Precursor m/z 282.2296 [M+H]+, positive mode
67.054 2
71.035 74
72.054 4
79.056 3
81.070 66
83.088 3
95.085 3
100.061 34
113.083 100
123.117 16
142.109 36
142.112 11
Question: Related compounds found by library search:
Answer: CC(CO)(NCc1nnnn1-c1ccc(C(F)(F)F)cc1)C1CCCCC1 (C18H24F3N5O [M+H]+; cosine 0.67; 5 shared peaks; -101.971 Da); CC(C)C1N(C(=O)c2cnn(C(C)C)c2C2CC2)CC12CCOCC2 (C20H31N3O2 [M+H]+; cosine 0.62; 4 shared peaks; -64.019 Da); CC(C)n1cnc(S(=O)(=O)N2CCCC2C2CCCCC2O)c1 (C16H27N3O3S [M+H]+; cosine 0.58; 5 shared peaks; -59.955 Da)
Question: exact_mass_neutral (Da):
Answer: 281.2216
Question: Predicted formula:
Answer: C14H27N5O
Question: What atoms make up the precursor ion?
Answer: C14H28N5O+
Question: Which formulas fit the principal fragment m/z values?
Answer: 142.109 C5H12N5+, 113.083 C4H9N4+, 100.061 C2H6N5+, 81.070 C6H9+, 71.035 CH3N4+
Question: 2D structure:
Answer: CCCn1nnnc1CNC(C)(CO)C1CCCCC1
Question: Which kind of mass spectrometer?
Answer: Bruker timsTOF Pro 2
Question: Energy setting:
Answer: 40 eV
Question: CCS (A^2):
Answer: 173.5
